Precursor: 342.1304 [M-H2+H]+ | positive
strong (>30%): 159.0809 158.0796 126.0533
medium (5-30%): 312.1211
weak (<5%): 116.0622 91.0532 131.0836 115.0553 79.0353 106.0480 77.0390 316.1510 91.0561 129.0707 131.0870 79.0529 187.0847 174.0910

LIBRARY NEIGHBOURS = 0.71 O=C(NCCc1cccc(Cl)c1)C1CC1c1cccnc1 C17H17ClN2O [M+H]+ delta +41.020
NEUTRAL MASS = 343.1395
CANDIDATE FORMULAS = C11H21F3N5O2P (+0.8 ppm), C13H27FNO4PS (+1.5 ppm), C17H20F3NO3 (-2.2 ppm), C12H23F2N3O4S (+3.0 ppm), C12H27Cl2N5S (+6.9 ppm); 57 CHNOPSFCl formulas within 10 ppm
FORMULA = C17H20F3NO3
PRECURSOR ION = C17H19F3NO3+
FRAGMENTS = 312.1211 C16H17F3NO2+, 159.0809 C11H11O+, 158.0796 C5H11F3NO+, 126.0533 C4H7F3N+, 116.0622 C9H8+
SMILES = COCC(C)(NC(=O)Cc1coc2cc(C)c(C)cc12)C(F)(F)F
INSTRUMENT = Bruker timsTOF Pro 2
COLLISION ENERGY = 20/40/60 eV combined
CCS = 176.0
